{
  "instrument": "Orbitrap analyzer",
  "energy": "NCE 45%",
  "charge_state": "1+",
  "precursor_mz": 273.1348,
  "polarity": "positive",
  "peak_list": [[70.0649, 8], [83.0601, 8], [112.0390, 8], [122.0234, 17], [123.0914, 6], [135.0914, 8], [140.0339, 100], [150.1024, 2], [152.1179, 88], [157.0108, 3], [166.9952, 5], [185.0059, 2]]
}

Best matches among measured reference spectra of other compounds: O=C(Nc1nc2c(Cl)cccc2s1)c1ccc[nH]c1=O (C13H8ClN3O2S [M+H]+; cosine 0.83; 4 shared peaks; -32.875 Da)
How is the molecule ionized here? [M+H]+
Formulas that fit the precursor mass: C6H18ClFN8O (-0.3 ppm), C14H16N4O2 (+0.7 ppm), C10H21FO7 (+1.4 ppm), C9H19F3N4S (-2.7 ppm), C8H22Cl2N6 (-2.9 ppm); 9 CHNOPSFCl formulas within 5 ppm
Chemical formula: C14H16N4O2
What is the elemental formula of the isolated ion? C14H17N4O2+
Determine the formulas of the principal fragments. 152.1179 C8H14N3+; 135.0914 C8H11N2+; 123.0914 C7H11N2+; 122.0234 C6H4NO2+; 83.0601 C4H7N2+; 70.0649 C4H8N+
Which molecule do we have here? 3-[3-(1H-pyrazol-5-yl)piperidine-1-carbonyl]pyridin-2-ol
Connectivity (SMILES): O=C(c1ccc[nH]c1=O)N1CCCC(c2ccn[nH]2)C1
